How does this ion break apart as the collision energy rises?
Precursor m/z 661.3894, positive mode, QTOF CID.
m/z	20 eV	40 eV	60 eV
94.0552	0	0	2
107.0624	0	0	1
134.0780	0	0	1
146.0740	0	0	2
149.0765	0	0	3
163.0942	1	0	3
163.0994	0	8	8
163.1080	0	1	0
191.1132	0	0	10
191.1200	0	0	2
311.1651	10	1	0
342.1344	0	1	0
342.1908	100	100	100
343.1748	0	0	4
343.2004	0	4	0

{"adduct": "[2M+Na]+", "fragments": "342.1908 C16H25N5NaO2+", "formula": "C16H25N5O2", "smiles": "O=C(NCCCn1cccn1)N1CCCN(C(=O)C2CC2)CC1"}
